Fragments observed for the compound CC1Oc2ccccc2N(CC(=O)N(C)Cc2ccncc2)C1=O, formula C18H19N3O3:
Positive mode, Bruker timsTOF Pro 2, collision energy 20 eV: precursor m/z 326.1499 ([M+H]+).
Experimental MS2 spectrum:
# Strong [over 30%]
123.0922 176.0713 204.0663 326.1503
# Medium [5 to 30%]
122.0841 148.0763
